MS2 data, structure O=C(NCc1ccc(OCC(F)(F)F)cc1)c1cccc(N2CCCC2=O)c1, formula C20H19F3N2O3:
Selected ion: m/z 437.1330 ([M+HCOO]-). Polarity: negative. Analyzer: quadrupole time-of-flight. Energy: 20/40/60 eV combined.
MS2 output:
# s [30-100%]
391.1289 [C20H18F3N2O3-]
# m [5-30%]
120.0456 [C7H6NO-] 307.1093 [C18H15N2O3-]
# w [0-5%]
118.0299 [C7H4NO-] 160.0771 [C10H10NO-]
CCS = 208.0
